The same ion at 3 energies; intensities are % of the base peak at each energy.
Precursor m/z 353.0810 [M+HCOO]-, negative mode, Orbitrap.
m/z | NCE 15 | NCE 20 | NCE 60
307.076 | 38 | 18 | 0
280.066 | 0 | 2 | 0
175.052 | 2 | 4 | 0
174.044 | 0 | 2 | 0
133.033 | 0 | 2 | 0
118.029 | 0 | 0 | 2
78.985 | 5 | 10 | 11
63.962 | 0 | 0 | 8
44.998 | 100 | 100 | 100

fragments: 307.076 C14H15N2O4S-, 78.985 CH3O2S-
formula: C14H16N2O4S
smiles: CS(=O)(=O)C1CCN(C(=O)Cc2noc3ccccc23)C1
